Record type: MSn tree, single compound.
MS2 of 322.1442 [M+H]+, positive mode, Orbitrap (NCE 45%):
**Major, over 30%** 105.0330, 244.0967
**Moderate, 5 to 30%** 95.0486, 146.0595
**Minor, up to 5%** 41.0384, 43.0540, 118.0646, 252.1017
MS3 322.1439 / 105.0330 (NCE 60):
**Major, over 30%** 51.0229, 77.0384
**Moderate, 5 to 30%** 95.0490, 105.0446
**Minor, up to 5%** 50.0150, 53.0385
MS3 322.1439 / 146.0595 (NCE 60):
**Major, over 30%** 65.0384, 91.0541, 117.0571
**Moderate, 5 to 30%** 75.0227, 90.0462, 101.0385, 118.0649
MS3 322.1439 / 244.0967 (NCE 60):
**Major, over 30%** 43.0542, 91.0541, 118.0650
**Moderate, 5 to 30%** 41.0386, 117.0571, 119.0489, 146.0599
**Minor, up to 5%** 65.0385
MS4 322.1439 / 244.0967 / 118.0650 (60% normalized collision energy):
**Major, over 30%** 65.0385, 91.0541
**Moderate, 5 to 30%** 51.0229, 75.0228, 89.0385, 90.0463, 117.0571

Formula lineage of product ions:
C20H20NO3+, minus C13H15NO2 gives C7H5O+
C20H20NO3+, minus C11H12O2 gives C9H8NO+
C20H20NO3+, minus C6H6 gives C14H14NO3+, minus C6H6O3 gives C8H8N+
Elemental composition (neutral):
C20H19NO3
What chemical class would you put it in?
Organic oxygen compounds / Organooxygen compounds
Output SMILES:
Cc1c(C(=O)c2ccccc2)oc2cc(NC(=O)C(C)C)ccc12
